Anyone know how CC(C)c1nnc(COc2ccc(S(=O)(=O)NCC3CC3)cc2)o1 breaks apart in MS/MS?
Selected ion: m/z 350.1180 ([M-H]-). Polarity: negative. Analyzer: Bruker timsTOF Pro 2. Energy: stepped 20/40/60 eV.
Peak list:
SHORT, 0-5%: 64.9700 [HO2S-], 77.9653 [NO2S-], 217.0975 [C12H13N2O2-], 224.0384 [C10H10NO3S-]. MEDIUM, 5-30%: 92.0267, 93.0346 [C6H5O-], 108.0216, 155.9889, 160.0770, 161.0846, 184.0073 [C7H6NO3S-]. TALL, 30-100%: 120.0458, 132.0123 [C4H6NO2S-], 225.0465, 226.0542 [C10H12NO3S-], 350.1175 [C16H20N3O4S-].
Ion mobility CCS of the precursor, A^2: 186.5
